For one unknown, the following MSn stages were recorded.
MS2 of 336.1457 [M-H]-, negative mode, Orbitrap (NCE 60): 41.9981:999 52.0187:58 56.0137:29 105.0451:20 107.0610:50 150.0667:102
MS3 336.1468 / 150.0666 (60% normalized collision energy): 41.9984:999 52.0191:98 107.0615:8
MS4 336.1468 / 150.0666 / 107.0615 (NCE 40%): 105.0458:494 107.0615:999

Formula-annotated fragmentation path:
C18H18N5O2-, minus C11H10N2O gives C7H8N3O-, minus CHNO gives C6H7N2-
FORMULA: C18H19N5O2
SMILES: CC(Cc1nc(-c2ccccc2)no1)NC(=O)c1n[nH]c2c1CCC2
